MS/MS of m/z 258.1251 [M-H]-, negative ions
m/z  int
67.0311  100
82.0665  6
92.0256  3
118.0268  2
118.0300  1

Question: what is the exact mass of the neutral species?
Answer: 259.1321
Question: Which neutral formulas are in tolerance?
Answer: C14H17N3O2 (+1.2 ppm), C11H18FN3O3 (-3.3 ppm), C12H22NO3P (-5.2 ppm); 12 CHNOPSFCl formulas within 10 ppm
Question: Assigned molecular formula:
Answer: C14H17N3O2
Question: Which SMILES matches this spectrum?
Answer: CC(C)n1nccc1C(=O)Nc1ccc(CO)cc1
Question: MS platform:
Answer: Bruker timsTOF Pro 2
Question: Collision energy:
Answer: 60 eV
Question: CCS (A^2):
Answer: 165.7
